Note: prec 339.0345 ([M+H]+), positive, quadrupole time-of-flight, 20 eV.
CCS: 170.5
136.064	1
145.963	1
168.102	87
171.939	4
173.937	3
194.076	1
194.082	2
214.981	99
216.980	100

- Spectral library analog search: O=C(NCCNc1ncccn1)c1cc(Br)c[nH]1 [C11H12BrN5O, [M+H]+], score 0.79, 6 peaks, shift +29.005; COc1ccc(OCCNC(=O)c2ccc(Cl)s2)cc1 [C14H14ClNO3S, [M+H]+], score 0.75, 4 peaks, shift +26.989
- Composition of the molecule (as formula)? C14H15BrN2O3
- Top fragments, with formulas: 214.981 C7H8BrN2O+, 171.939 C5H3BrNO+, 168.102 C9H14NO2+
- Which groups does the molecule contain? amide; methoxy; benzene ring; aryl bromide
- Deduced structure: COc1ccccc1OCCNC(=O)c1cc(Br)c[nH]1
